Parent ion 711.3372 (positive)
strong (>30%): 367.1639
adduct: [2M+Na]+
neutral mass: 344.1736
formula: C19H24N2O4
fragments: 367.1639 C19H24N2NaO4+
instrument: Bruker timsTOF Pro 2
collision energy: 40 eV
ccs: 265.0
